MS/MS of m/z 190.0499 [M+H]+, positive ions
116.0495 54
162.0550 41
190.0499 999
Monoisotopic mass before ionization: 189.0426
Possible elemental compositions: C10H7NO3 (+0.2 ppm), C8H9F2NS (+1.3 ppm), C5H8ClN5O (+4.7 ppm), C5H10F3NOS (-4.7 ppm)
Provide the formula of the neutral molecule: C10H7NO3
Which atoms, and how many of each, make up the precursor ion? C10H8NO3+
Annotate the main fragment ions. 162.0550 C9H8NO2+, 116.0495 C8H6N+
Suggested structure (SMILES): O=C(O)c1coc(-c2ccccc2)n1
Instrument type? Orbitrap ID-X
CE: 20% (normalized)
